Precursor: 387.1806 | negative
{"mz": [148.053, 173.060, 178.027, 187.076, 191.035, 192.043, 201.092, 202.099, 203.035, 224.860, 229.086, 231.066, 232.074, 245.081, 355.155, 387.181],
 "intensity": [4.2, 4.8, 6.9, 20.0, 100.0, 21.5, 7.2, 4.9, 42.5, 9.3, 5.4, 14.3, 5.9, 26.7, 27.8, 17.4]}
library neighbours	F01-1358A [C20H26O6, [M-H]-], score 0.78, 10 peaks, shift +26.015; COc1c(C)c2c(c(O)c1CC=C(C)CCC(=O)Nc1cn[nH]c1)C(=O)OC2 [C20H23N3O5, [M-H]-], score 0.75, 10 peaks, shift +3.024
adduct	[M-H]-
candidate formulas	C22H28O6 (-1.8 ppm), C18H24F4N4O (-1.9 ppm), C11H30ClN8O3P (+3.0 ppm); 45 CHNOPSFCl formulas within 5 ppm
formula	C22H28O6
precursor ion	C22H27O6-
class	Lipids and lipid-like molecules > Prenol lipids > Terpene lactones
groups	carboxylic acid, lactone, phenol, methoxy, benzene ring
smiles	COc1c(C)c2c(c(O)c1CC=C(C)CCC=C(C)CCC(=O)O)C(=O)OC2
name	Mycophenolic acid IV
instrument	Orbitrap ID-X
collision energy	NCE 45%
